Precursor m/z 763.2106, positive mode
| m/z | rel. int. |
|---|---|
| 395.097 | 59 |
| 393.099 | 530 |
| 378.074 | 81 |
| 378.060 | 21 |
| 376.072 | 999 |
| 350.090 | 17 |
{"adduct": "[2M+Na]+", "formula": "C18H18N4O3S", "fragments": "393.099 C18H18N4NaO3S+; 376.072 C18H15N3NaO3S+", "instrument": "Bruker timsTOF Pro 2", "collision_energy": "60 eV", "ccs": "273.2"}
